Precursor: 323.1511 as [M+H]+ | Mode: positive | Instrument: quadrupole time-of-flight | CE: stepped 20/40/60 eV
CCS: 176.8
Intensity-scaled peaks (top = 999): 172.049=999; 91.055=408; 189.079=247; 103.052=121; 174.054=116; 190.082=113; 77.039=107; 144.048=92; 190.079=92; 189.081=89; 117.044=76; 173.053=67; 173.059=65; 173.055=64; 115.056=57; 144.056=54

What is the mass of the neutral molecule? 322.1430
Identify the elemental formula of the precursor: C18H19N4O2+
What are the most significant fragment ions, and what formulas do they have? 189.079 C9H9N4O+, 172.049 C9H6N3O+, 144.056 C8H6N3+, 91.055 C7H7+, 77.039 C6H5+
Looking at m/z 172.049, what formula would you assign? C9H6N3O+
Interpret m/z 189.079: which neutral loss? C9H10O
Any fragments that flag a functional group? 91.055 = benzyl/tropylium; 77.039 = phenyl
Candidate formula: C18H18N4O2
Double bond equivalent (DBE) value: 12
Key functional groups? amide; alcohol; benzene ring
Please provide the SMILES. O=C(NC(CCO)c1ccccc1)c1ncn(-c2ccccc2)n1
